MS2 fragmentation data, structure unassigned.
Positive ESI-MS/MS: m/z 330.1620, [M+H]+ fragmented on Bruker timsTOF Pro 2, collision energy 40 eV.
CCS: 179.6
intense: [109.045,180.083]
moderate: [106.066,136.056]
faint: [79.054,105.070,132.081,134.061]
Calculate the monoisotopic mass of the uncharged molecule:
329.1540
Any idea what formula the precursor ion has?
C18H21FN3O2+
List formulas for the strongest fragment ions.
180.083 C10H11FNO+; 136.056 C8H7FN+; 109.045 C7H6F+; 106.066 C7H8N+
Which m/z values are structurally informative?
109.045 = fluorobenzyl
Which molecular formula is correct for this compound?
C18H20FN3O2
Putative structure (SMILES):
NC(=O)C(NCCNC(=O)Cc1cccc(F)c1)c1ccccc1
